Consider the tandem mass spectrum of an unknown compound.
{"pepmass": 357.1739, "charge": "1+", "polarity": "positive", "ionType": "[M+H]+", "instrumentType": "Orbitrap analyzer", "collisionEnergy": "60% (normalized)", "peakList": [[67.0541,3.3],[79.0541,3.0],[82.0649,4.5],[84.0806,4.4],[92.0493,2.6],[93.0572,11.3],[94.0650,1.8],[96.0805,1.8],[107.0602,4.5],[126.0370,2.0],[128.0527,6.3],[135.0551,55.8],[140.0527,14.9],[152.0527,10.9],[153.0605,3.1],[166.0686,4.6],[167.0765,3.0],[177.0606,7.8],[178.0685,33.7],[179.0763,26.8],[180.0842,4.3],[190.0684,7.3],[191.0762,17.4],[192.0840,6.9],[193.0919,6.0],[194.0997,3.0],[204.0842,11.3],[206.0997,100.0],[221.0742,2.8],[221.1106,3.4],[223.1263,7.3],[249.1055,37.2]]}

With [M+H]+ as the ion type, we get M = 357.1739 - 1.0073 = 356.1666.
Even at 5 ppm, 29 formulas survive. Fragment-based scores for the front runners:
C9H22F2N10OS -0.2 ppm, 87%
C11H20N10O4 -0.8 ppm, 94%
C19H24N4OS -1.3 ppm, 100%
C16H25FN4O2S -4.5 ppm, 100%
Result: C19H24N4OS (-1.3 ppm, RDBE 10). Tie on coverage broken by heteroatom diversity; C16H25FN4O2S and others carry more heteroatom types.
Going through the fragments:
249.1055 C13H17N2OS+, loss of C6H8N2
206.0997 C12H16NS+, loss of C7H9N3O
204.0842 C12H14NS+, loss of C7H11N3O
191.0762 C11H13NS+, loss of C8H12N3O
179.0763 C10H13NS+, loss of C9H12N3O
178.0685 C10H12NS+, loss of C9H13N3O
140.0527 C7H10NS+, loss of C12H15N3O
135.0551 C7H7N2O+, loss of C12H18N2S
93.0572 C6H7N+, loss of C13H18N3OS
Structural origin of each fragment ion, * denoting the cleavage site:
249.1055 *C(=O)N1CCC(c2nc3c(s2)CCCC3)CC1
206.0997 *CCC(CC*)c1nc2c(s1)CCCC2
204.0842 *CCC(CC*)c1nc2c(s1)CCCC2
140.0527 *c1nc2c(s1)CCCC2
All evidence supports C19H24N4OS with the connectivity O=C(NCc1ccncc1)N1CCC(c2nc3c(s2)CCCC3)CC1.
